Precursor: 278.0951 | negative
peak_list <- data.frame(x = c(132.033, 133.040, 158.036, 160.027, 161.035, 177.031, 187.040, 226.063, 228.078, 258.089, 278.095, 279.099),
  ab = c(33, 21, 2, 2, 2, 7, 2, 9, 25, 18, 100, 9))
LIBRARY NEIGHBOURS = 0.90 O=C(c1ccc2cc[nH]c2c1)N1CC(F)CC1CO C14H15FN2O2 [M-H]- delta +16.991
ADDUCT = [M-H]-
NEUTRAL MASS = 279.1019
FORMULA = C13H14FN3O3
FRAGMENTS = 258.089 C13H12N3O3-, 228.078 C12H10N3O2-, 133.040 C7H5N2O-, 132.033 C7H4N2O-
NEUTRAL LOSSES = FH (hydrogen fluoride) to 258.089
SMILES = O=C(c1ccc2[nH]c(=O)[nH]c2c1)N1CC(F)CC1CO
INSTRUMENT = Bruker timsTOF Pro 2
COLLISION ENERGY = 20/40/60 eV combined
CCS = 166.3
